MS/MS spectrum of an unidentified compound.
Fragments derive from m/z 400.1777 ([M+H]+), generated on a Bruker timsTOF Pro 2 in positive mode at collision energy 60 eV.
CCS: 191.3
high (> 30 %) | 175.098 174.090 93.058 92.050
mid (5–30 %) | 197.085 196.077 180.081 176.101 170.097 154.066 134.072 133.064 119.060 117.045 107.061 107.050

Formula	C23H21N5O2
Smiles	c1ncccc1COc1cccc(CC(=O)Nc2ccc(-c3nc(C)n[nH]3)cc2)c1
